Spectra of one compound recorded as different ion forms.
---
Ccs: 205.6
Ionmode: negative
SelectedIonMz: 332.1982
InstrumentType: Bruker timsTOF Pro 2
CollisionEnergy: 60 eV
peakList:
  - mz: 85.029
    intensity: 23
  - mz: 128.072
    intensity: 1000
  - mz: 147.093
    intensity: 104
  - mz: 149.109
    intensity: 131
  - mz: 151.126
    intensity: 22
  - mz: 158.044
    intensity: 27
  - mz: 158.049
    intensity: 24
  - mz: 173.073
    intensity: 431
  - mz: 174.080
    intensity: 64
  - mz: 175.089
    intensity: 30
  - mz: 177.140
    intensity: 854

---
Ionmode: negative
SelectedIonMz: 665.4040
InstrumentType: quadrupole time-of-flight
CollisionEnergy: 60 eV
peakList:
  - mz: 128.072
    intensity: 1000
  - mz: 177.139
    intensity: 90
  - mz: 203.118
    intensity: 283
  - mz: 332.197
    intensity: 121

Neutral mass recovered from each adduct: 333.2055 from 332.1982 as [M-H]-, 333.2056 from 665.4040 as [2M-H]-.
FORMULA: C18H27N3O3
FRAGMENTS: from the [2M-H]- precursor, 332.197 C18H26N3O3-; 203.118 C12H15N2O-; 177.139 C11H17N2-; 128.072 C6H10NO2-
SMILES: CCC(C)c1nc(C)c(CC(=O)N2CCC(C)(C(=O)O)C2)c(C)n1
